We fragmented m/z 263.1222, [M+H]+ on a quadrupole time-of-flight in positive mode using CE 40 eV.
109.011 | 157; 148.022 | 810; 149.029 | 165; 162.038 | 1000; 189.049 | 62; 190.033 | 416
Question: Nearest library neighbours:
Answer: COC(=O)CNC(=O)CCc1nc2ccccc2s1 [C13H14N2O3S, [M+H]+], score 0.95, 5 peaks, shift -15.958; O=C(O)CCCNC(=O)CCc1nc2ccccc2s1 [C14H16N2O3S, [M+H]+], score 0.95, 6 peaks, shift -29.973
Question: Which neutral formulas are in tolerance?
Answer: C19H15F (-3.3 ppm), C14H18N2OS (+3.6 ppm), C13H20ClFO2 (+5.1 ppm), C9H18F4N2S (+8.5 ppm), C7H15FN8S (+9.5 ppm); 19 CHNOPSFCl formulas within 10 ppm
Question: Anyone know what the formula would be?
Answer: C14H18N2OS
Question: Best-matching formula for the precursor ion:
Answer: C14H19N2OS+
Question: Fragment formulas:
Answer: 190.033 C10H8NOS+, 162.038 C9H8NS+, 148.022 C8H6NS+
Question: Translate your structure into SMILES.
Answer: C(C)(CC)NC(=O)CCc1nc2ccccc2s1
